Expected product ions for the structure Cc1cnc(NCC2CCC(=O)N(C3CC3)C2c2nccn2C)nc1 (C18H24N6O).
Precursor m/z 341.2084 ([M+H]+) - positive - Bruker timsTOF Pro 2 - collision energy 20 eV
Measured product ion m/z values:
strong (above 30% of base peak): 220.1450, 341.2098
medium (5-30%): 122.0723, 163.0875, 232.1452, 259.1565, 284.1518
